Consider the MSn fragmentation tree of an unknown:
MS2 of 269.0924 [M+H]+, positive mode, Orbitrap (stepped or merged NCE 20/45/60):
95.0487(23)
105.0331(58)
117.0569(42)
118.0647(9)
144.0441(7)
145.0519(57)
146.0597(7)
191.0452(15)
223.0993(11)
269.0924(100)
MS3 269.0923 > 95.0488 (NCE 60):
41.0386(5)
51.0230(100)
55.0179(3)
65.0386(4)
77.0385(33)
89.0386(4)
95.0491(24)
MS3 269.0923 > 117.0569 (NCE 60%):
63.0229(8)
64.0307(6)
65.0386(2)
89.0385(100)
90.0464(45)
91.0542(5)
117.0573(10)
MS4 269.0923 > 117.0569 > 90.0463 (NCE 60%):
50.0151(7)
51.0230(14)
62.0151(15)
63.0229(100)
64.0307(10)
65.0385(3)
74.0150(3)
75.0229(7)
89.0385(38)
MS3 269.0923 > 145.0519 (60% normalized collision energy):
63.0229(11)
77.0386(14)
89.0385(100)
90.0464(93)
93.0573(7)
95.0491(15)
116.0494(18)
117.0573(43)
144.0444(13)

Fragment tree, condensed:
C15H13N2O3+ -(C7H6NO3)-> C8H7N+ -(CHN)-> C7H6+
C15H13N2O3+ -(C6H6NO2)-> C9H7NO+
Formula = C15H12N2O3
Smiles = O=C(C=CNc1cccc([N+](=O)[O-])c1)c1ccccc1
